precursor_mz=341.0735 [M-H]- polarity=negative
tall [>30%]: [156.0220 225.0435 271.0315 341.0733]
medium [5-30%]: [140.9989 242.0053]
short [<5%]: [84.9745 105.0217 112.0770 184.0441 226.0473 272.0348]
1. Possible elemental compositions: C8H18F4N4O2S2 (+0.1 ppm), C15H19ClN2O3S (+0.8 ppm), C13H21ClFO5P (+2.5 ppm), C16H20ClO4P (+5.9 ppm); 106 CHNOPSFCl formulas within 10 ppm
2. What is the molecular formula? C15H19ClN2O3S
3. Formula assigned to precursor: C15H18ClN2O3S-
4. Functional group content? amide, methoxy, thioether, benzene ring, aryl chloride
5. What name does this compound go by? 3-butanoyl-N-(2-chloro-5-methoxyphenyl)-1,3-thiazolidine-4-carboxamide
6. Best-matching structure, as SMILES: CCCC(=O)N1CSCC1C(=O)Nc1cc(OC)ccc1Cl
7. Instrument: Bruker timsTOF Pro 2
8. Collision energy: stepped 20/40/60 eV
9. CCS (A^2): 178.5
